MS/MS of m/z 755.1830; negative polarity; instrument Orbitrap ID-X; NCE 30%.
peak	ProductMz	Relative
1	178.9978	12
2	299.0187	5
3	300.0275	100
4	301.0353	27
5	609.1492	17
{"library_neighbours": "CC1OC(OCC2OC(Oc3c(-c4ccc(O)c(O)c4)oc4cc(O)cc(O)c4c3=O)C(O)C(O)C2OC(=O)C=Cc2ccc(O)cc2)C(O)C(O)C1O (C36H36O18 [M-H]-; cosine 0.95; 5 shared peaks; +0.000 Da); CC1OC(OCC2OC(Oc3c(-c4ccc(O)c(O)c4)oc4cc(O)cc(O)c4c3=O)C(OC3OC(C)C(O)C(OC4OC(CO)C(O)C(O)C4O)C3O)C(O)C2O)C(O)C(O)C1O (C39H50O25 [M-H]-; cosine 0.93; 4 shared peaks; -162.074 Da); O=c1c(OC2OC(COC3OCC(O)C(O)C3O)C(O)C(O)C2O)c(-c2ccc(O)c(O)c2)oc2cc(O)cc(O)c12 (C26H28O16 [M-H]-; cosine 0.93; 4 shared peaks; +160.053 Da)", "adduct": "[M-H]-", "formula": "C36H36O18", "rdbe": "19", "class": "Flavonoids", "np_class": "Shikimates and Phenylpropanoids / Flavonoids", "groups": "ester, phenol, alcohol, glycoside, benzene ring", "smiles": "CC1OC(Oc2c(-c3ccc(O)c(O)c3)oc3cc(O)cc(O)c3c2=O)C(OC2OC(COC(=O)C=Cc3ccc(O)cc3)C(O)C(O)C2O)C(O)C1O", "name": "Quercetin 3-O-[2''-O-(6'''-O-p-coumaroyl)-b-D-glucopyranosyl]-a-L-rhamnopyranoside", "main_genus": "Ginkgo"}
